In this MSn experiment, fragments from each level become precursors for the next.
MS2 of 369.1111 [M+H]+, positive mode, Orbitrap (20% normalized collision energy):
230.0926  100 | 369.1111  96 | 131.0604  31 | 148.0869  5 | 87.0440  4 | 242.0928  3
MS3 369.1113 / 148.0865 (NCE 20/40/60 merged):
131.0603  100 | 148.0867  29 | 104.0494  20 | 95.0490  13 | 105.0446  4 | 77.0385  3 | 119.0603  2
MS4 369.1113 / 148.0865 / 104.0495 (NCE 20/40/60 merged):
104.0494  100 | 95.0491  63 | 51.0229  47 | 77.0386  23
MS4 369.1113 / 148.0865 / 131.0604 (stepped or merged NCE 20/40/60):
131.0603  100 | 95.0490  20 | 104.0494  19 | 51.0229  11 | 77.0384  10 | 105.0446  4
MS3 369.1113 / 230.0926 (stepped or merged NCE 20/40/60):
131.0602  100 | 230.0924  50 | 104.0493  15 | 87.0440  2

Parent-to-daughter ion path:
C19H18ClN4O2+, minus C11H8ClNO2 gives C8H10N3+, minus CH4N2 gives C7H6N+
C19H18ClN4O2+, minus C11H8ClNO2 gives C8H10N3+, minus H3N gives C8H7N2+
C19H18ClN4O2+, minus C7H6ClN gives C12H12N3O2+
- Provide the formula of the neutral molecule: C19H17ClN4O2
- Structure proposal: O=C(NCc1nc2ccccc2[nH]1)C1CC(=O)N(c2ccc(Cl)cc2)C1
